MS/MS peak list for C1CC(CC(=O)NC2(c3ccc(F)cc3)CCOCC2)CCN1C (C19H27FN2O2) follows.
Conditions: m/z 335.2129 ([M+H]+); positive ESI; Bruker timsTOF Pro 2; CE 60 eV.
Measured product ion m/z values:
# above 30% of base peak
96.0813 [C6H10N+] 109.0453 [C7H6F+] 121.0453 [C8H6F+]
# 5-30%
101.0390 [C8H5+] 103.0552 115.0545 [C9H7+] 123.0609 [C8H8F+] 129.0706 133.0453 [C9H6F+] 134.0534 [C9H7F+] 135.0611 [C9H8F+] 140.1079 [C8H14NO+] 146.0533 [C10H7F+] 149.0770 [C10H10F+]
# below 5%
77.0393 83.0297 83.0498 [C5H7O+] 94.0658 128.0619 [C10H8+] 161.0771 [C11H10F+]
CCS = 176.3
